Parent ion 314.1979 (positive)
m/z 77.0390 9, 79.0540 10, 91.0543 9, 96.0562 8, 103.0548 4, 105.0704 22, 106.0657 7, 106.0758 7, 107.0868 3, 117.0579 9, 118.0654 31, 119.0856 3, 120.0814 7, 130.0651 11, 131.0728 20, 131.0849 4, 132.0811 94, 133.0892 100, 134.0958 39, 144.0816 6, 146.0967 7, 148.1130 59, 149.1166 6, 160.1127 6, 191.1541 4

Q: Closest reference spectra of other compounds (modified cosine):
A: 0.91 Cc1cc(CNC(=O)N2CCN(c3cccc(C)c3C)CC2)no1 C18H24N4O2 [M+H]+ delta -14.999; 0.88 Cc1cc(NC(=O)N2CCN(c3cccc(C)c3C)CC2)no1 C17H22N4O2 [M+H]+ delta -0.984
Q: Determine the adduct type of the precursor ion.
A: [M+H]+
Q: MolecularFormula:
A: C17H23N5O
Q: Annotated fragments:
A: 148.1130 C10H14N+, 133.0892 C9H11N+, 132.0811 C9H10N+
Q: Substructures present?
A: aniline nitrogen; urea; benzene ring; piperazine; pyrazole
Q: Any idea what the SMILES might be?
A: Cc1cccc(N2CCN(C(=O)Nc3cnn(C)c3)CC2)c1C
Q: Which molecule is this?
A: 4-(2,3-dimethylphenyl)-N-(1-methyl-1H-pyrazol-4-yl)piperazine-1-carboxamide
Q: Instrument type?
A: Bruker timsTOF Pro 2
Q: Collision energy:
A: 60 eV
Q: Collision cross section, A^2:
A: 276.3
